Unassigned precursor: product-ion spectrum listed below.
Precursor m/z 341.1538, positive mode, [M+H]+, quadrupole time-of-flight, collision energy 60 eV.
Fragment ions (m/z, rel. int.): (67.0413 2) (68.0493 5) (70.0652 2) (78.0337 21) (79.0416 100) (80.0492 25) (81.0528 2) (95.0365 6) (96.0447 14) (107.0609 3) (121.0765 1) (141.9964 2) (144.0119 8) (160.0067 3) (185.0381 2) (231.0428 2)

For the [M+H]+ case the neutral comes to 341.1538 - 1.0073 = 340.1465 Da.
Formula: C16H24N2O4S, +2.5 ppm, RDBE 6 (one of 59 candidates at 10 ppm).
Interpreting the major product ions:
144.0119 C5H6NO2S+, loss of C11H19NO2
96.0447 C5H6NO+, loss of C11H19NO3S
80.0492 C5H6N+, loss of C11H19NO4S
79.0416 C5H5N+, loss of C11H20NO4S
78.0337 C5H4N+, loss of C11H21NO4S
These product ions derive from S(=O)(=O)(c1cccnc1)N(C)CC(=O)OC1CCCCCCC1, molecular formula C16H24N2O4S.
